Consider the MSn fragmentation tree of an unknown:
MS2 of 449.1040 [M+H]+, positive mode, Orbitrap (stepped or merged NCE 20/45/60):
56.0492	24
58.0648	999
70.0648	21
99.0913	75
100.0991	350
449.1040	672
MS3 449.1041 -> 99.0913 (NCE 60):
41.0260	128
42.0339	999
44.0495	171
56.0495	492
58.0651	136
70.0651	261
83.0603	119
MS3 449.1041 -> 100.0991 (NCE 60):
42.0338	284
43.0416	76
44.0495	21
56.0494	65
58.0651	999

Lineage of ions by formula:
C20H22ClN4O4S+ -(C15H11ClN2O4S)-> C5H11N2+
C20H22ClN4O4S+ -(C15H10ClN2O4S)-> C5H12N2+
Which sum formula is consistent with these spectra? C20H21ClN4O4S. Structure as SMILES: COc1ccc(-c2nnc(-c3cc(S(=O)(=O)N4CCN(C)CC4)ccc3Cl)o2)cc1. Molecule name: 1-{4-CHLORO-3-[5-(4-METHOXYPHENYL)-1,3,4-OXADIAZOL-2-YL]BENZENESULFONYL}-4-METHYLPIPERAZINE.
